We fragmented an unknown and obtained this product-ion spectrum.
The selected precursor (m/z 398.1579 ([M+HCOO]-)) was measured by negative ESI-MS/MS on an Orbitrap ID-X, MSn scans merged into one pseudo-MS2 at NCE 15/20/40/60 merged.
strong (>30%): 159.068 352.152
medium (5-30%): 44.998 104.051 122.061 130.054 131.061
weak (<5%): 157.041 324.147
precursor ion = C18H20N7O4-
fragments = 352.152 C17H18N7O2-, 159.068 C8H7N4-, 131.061 C8H7N2-, 130.054 C8H6N2-, 122.061 C7H8NO-
neutral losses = CH2O2 (formic acid from the adduct) to 352.152
formula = C17H19N7O2
smiles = c1(NC(=O)Cc2ccc(-n3cnnn3)cc2)cnn(CC2CCCO2)c1
